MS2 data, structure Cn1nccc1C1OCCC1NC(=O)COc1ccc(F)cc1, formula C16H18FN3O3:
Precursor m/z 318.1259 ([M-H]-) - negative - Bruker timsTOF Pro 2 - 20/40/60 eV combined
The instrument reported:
| m/z (Th) | intensity | Ion |
| :--- | :--- | :--- |
| 318.1285 | 100 | C16H17FN3O3- |
| 111.0240 | 65 |  |
| 260.1209 | 61 | C14H15FN3O- |
| 81.0454 | 52 | C4H5N2- |
| 112.0271 | 33 |  |
